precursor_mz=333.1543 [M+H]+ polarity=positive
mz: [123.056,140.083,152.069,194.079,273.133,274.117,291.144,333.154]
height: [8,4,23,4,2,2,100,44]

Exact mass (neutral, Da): 332.1460. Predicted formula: C14H19F3N4O2. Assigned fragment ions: 291.144 C12H18F3N4O+; 194.079 C8H11F3NO+; 152.069 C6H9F3N+. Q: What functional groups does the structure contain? amide; piperidine; pyrazole; trifluoromethyl. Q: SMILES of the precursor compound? CCc1cc(C(=O)NC2CCC(C(F)(F)F)N(C(C)=O)C2)[nH]n1. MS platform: Bruker timsTOF Pro 2. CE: 20 eV. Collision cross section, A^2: 172.0.
